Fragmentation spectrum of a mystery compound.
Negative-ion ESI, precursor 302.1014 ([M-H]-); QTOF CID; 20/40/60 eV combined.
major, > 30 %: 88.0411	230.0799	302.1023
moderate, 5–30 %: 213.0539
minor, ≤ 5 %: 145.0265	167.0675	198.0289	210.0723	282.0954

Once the [M-H]- adduct is accounted for, M = 302.1014 + 1.0073 = 303.1087 Da.
43 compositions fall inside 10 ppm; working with C14H16F3NO3 (+1.5 ppm; RDBE 6).
Fragments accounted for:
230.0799 C11H11F3NO-, loss of C3H4O2
213.0539 C11H8F3O-, loss of C3H7NO2
167.0675 C10H9F2-, loss of C4H6FNO3
88.0411 C3H6NO2-, loss of C11H9F3O
Fragment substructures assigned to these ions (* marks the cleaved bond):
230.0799 *NC(=O)CC(C)c1ccc(C(F)(F)F)cc1
213.0539 *C(=O)CC(C)c1ccc(C(F)(F)F)cc1
88.0411 *NCCC(=O)O
All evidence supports C14H16F3NO3 with the connectivity CC(CC(=O)NCCC(=O)O)c1ccc(C(F)(F)F)cc1.
Note: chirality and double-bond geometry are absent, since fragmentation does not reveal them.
